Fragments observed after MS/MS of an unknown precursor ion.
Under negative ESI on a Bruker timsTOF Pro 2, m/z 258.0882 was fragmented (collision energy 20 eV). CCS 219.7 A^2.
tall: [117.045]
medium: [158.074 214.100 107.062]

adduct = [M-H]-
neutral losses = CO2 (carbon dioxide) to 214.100
formula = C13H13N3O3
smiles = CCC(=O)Nc1ccccc1-n1ccc(C(=O)O)n1
